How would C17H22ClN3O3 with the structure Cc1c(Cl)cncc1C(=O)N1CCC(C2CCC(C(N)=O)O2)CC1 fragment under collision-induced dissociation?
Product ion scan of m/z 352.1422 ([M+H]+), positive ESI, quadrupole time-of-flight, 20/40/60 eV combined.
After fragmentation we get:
   Product m/z      Abundance          label
--------------------------------------------
        90.035           0.04         C6H4N+
        91.042           0.03         C6H5N+
        99.001           0.05
       126.011           0.34       C6H5ClN+
       154.006           0.48      C7H5ClNO+
       154.124           0.02       C9H16NO+
       181.134           0.02     C10H17N2O+
       183.033           0.02     C8H8ClN2O+
       199.145           0.03    C10H19N2O2+
       307.122           0.15  C16H20ClN2O2+
       352.143           1.00  C17H23ClN3O3+
Collision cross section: 177.3
